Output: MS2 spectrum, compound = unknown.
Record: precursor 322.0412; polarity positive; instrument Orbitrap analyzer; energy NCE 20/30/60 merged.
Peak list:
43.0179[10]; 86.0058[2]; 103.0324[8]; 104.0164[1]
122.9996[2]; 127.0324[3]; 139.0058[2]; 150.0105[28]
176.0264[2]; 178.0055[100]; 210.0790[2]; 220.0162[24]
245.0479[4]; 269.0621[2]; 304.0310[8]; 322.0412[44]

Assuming [M+H]+, subtracting the adduct gives 322.0412 - 1.0073 = 321.0339 Da for the neutral.
Mass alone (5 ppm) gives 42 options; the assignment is C14H12ClN3O2S, error +0.2 ppm, RDBE 10.
Fragment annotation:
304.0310 C14H11ClN3OS+, loss of water (H2O)
220.0162 C11H7ClNO2+, loss of C3H6N2S
178.0055 C9H5ClNO+, loss of C5H8N2OS
150.0105 C8H5ClN+, loss of C6H8N2O2S
103.0324 C3H7N2S+, loss of C11H6ClNO2
Substructures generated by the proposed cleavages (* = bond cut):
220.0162 *C(=O)c1c(-c2ccccc2Cl)noc1C
178.0055 *c1onc(-c2ccccc2Cl)c1*
103.0324 *NC1=NCCS1
Top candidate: 3-(2-chlorophenyl)-N-(4,5-dihydro-1,3-thiazol-2-yl)-5-methyl-1,2-oxazole-4-carboxamide, C14H12ClN3O2S, SMILES Cc1onc(-c2ccccc2Cl)c1C(=O)NC1=NCCS1
